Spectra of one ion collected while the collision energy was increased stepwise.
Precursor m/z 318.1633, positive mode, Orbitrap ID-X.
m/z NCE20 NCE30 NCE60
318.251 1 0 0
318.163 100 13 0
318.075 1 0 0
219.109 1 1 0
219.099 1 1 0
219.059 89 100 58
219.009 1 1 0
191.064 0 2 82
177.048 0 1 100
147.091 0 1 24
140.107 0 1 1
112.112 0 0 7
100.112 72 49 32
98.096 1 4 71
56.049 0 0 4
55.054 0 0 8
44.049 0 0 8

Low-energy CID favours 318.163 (C17H24N3OS+), whereas high-energy CID favours 177.048 (C9H9N2S+).
adduct	[M+H]+
fragments	219.059 C11H11N2OS+; 191.064 C10H11N2S+; 177.048 C9H9N2S+; 147.091 C9H11N2+; 100.112 C6H14N+; 98.096 C6H12N+
formula	C17H23N3OS
smiles	Cc1cc2nc(SCC(=O)N3CCCCCC3)[nH]c2cc1C
